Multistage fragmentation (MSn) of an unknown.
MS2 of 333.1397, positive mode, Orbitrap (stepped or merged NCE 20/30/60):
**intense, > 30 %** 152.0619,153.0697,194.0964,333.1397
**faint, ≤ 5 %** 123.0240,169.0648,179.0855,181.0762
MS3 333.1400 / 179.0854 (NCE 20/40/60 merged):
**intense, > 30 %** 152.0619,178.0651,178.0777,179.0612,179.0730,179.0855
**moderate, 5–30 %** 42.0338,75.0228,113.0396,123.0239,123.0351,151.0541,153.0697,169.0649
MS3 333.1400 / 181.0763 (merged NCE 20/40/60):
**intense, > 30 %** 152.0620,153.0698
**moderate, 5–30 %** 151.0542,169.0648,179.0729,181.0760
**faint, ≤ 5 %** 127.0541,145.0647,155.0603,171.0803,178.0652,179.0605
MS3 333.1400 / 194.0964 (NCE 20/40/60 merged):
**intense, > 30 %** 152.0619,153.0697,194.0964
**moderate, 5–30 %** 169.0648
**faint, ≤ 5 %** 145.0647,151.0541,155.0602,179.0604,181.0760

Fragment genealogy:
C21H18FN2O+, minus C7H7FN2O gives C14H11+
C21H18FN2O+, minus C7H6FNO gives C14H12N+
ADDUCT	[M+H]+
FORMULA	C21H17FN2O
SMILES	CC(=NNC(=O)c1cccc(F)c1)c1ccc(-c2ccccc2)cc1
